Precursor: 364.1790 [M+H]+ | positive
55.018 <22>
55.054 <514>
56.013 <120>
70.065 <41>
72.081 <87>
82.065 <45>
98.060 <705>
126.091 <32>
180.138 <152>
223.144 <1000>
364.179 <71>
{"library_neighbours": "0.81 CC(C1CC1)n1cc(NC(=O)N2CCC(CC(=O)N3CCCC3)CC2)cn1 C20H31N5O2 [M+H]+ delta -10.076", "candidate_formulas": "C19H26ClN3O2 (+1.0 ppm), C15H27FN3O4P (-1.6 ppm), C18H31Cl2NO2 (-4.0 ppm), C12H28F2N3O5P (-4.8 ppm); 27 CHNOPSFCl formulas within 5 ppm", "formula": "C19H26ClN3O2", "fragments": "223.144 C12H19N2O2+; 180.138 C11H18NO+; 98.060 C5H8NO+; 82.065 C5H8N+; 72.081 C4H10N+; 70.065 C4H8N+; 56.013 C2H2NO+; 55.054 C4H7+", "name": "N-(5-CHLORO-2-METHYLPHENYL)-4-[2-OXO-2-(PYRROLIDIN-1-YL)ETHYL]PIPERIDINE-1-CARBOXAMIDE", "smiles": "Cc1ccc(Cl)cc1NC(=O)N1CCC(CC(=O)N2CCCC2)CC1", "instrument": "Orbitrap ID-X, MSn scans merged into one pseudo-MS2", "collision_energy": "merged NCE 15/20/40/60"}
